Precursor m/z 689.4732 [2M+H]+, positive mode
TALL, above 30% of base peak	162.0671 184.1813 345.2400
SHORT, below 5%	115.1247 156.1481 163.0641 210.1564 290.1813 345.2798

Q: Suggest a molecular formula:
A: C18H28N6O
Q: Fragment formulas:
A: 345.2400 C18H29N6O+; 184.1813 C10H22N3+; 162.0671 C8H8N3O+
Q: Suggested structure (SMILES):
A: CCN1CCN(C2CCN(C(=O)Nc3cnc(C4CC4)nc3)C2)CC1
Q: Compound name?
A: N-(2-cyclopropylpyrimidin-5-yl)-3-(4-ethylpiperazin-1-yl)pyrrolidine-1-carboxamide
Q: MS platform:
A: Bruker timsTOF Pro 2
Q: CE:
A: 20/40/60 eV combined
Q: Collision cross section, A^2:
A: 255.5
